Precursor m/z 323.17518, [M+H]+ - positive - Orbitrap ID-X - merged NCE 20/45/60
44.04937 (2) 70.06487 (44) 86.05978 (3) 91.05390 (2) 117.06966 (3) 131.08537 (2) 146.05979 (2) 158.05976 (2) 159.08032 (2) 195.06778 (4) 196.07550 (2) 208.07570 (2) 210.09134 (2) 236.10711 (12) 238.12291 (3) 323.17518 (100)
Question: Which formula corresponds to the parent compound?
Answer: C20H22N2O2
Question: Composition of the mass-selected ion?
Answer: C20H23N2O2+
Question: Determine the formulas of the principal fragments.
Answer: 236.10711 C16H14NO+, 195.06778 C13H9NO+, 70.06487 C4H8N+
Question: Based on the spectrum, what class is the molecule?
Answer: Alkaloids and derivatives / Gelsemium alkaloids
Question: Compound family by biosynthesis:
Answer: Alkaloids; Tryptophan alkaloids; Corynanthe type
Question: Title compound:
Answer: Gelsemine
Question: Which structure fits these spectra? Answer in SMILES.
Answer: C(=C)C12CN(C)C3C4COC(CC41)C1(C(=O)Nc4ccccc41)C32
Question: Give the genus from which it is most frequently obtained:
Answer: Gelsemium
